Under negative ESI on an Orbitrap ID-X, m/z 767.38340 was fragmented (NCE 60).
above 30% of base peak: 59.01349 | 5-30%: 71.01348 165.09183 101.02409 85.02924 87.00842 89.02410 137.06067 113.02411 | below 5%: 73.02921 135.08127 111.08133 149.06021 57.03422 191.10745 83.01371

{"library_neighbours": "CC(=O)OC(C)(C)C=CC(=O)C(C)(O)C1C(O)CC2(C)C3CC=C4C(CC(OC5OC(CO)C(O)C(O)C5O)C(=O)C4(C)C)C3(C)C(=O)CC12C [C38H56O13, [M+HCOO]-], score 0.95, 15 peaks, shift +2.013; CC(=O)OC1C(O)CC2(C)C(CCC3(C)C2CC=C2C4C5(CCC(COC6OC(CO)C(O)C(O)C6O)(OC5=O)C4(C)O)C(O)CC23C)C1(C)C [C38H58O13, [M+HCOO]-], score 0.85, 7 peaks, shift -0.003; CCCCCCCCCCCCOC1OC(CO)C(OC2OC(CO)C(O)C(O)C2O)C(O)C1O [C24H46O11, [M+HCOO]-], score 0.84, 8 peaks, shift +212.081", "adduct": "[M+HCOO]-", "formula": "C38H58O13", "fragments": "165.09183 C10H13O2-; 71.01348 C3H3O2-; 59.01349 C2H3O2-", "diagnostic_ions": "113.02411 = hexuronic-acid or hexose ring fragment; 59.01349 = acetate or sugar cross-ring ion", "class": "Lipids and lipid-like molecules > Steroids and steroid derivatives > Steroidal glycosides", "name": "Arvenin II", "smiles": "CC(C)(CCC(=O)C(C)(O)C1C(O)CC2(C)C3CC=C4C(CC(OC5OC(CO)C(O)C(O)C5O)C(=O)C4(C)C)C3(C)C(=O)CC12C)OC(C)=O", "main_family": "Cucurbitaceae"}
